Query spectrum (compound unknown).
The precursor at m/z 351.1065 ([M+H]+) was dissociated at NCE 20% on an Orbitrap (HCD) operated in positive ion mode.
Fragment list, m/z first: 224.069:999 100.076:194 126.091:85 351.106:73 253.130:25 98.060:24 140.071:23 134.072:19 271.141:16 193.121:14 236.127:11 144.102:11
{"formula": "C11H19N4O7P", "smiles": "Cc1ncc([N+](=O)[O-])n1CC(CN1CCOCC1)OP(=O)(O)O", "name": "Dextrorotation nimorazole phosphate ester"}
